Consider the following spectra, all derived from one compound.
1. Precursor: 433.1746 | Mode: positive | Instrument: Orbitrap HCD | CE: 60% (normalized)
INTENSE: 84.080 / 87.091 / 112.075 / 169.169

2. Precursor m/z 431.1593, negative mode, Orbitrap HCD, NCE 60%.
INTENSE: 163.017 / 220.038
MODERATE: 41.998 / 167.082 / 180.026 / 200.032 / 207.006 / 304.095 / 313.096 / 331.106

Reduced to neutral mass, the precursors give 432.1673 from 433.1746 as [M+H]+, 432.1666 from 431.1593 as [M-H]-.
1. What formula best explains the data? C20H24F4N2O4
2. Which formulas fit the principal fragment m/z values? from the [M-H]- precursor, 41.998 CNO-
3. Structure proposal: CC(C)(C)OC(=O)N1CCC(C(=O)NCC(=O)c2ccc(F)c(C(F)(F)F)c2)CC1
